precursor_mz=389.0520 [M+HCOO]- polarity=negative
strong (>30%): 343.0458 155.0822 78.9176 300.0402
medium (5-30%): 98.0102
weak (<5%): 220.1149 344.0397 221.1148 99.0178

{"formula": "C14H18BrFN2O2", "fragments": "343.0458 C14H17BrFN2O2-; 300.0402 C13H16BrFNO-; 155.0822 C7H11N2O2-; 98.0102 C3H2N2O2-; 78.9176 Br-", "smiles": "CC(C)CN(CC(N)=O)C(=O)c1cc(F)cc(Br)c1C", "instrument": "Bruker timsTOF Pro 2", "collision_energy": "stepped 20/40/60 eV", "ccs": "190.8"}
